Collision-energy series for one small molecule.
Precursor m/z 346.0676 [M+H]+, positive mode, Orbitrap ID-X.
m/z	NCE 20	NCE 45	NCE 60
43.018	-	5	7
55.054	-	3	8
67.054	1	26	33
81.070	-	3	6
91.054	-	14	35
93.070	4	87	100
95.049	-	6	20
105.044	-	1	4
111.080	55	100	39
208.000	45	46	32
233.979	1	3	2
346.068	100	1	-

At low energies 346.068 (C16H16N3O2S2+) dominates the spectrum; 93.070 (C7H9+) does so at high energies.
Question: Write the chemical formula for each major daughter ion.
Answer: 208.000 C8H6N3S2+; 111.080 C7H11O+; 95.049 C6H7O+; 93.070 C7H9+; 91.054 C7H7+; 67.054 C5H7+
Question: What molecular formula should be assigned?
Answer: C16H15N3O2S2
Question: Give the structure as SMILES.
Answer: O=C(Nc1nc2ccc3scnc3c2s1)C1OCC2CCCC21
